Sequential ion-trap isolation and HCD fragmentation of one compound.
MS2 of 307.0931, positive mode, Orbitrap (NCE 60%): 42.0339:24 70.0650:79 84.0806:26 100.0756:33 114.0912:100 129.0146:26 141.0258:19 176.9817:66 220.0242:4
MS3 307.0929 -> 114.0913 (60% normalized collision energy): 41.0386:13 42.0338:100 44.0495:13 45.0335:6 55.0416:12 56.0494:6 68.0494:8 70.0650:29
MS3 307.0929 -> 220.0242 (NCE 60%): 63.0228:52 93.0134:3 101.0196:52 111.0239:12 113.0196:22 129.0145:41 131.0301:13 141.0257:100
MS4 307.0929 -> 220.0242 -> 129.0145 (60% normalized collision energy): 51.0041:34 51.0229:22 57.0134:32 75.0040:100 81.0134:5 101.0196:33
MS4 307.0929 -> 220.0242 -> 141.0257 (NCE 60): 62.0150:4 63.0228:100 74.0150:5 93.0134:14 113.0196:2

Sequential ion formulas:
C12H17F2N2O3S+ -(C6H5F2NO2S)-> C6H12NO+
C12H17F2N2O3S+ -(C4H9NO)-> C8H8F2NO2S+
- Which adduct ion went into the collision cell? [M+H]+
- Formula: C12H16F2N2O3S
- Putative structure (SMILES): O=S(=O)(NCCN1CCOCC1)c1c(F)cccc1F
